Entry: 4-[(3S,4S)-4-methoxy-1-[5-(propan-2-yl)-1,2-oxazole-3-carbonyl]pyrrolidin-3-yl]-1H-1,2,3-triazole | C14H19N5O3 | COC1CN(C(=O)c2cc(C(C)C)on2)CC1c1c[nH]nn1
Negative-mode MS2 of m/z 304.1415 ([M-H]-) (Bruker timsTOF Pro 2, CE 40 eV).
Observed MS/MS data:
strong (>30%): 110.0612
medium (5-30%): 135.0673 167.0932
weak (<5%): 108.0562
